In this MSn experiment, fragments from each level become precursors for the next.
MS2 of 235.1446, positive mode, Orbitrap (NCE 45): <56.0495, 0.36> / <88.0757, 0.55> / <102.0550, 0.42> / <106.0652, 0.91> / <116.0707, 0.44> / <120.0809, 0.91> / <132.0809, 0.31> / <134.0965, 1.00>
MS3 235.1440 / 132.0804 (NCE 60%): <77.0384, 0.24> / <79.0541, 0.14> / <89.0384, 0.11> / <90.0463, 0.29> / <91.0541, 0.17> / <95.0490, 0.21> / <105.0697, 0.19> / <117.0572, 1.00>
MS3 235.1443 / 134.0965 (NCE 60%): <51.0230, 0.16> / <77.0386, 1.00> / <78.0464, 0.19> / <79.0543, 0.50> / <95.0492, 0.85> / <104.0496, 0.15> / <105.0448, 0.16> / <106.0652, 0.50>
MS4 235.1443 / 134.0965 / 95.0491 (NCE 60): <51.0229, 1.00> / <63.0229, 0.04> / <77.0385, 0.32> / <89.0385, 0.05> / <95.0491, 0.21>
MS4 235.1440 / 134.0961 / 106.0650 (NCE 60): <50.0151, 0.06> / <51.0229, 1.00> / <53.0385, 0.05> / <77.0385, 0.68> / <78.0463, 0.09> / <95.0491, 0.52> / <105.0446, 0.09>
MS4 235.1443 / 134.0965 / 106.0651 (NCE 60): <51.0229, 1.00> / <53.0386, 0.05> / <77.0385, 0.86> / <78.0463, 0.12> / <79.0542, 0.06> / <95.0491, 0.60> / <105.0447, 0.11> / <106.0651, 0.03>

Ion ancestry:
C13H19N2O2+, minus C4H9NO2 gives C9H10N+
C13H19N2O2+, minus C4H7NO2 gives C9H12N+, minus C2H4 gives C7H8N+
C13H19N2O2+, minus C4H7NO2 gives C9H12N+, minus C2H4 gives C7H8N+
ADDUCT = [M+H]+
FORMULA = C13H18N2O2
SMILES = C(C(=O)O)N1CCCN(c2ccccc2)CC1
